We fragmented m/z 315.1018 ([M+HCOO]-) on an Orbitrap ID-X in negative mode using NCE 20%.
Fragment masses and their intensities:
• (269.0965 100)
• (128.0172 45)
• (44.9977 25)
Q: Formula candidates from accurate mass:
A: C12H18N2O3S (-0.8 ppm), C10H20FO5P (+1.3 ppm), C13H11FN6 (+2.5 ppm); 13 CHNOPSFCl formulas within 5 ppm
Q: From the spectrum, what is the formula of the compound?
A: C12H18N2O3S
Q: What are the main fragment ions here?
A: 269.0965 C12H17N2O3S-, 128.0172 C5H6NOS-
Q: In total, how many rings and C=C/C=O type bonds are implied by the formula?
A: 5
Q: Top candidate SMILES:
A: CC(O)c1ncc(C(=O)NC2(C)CCOCC2)s1
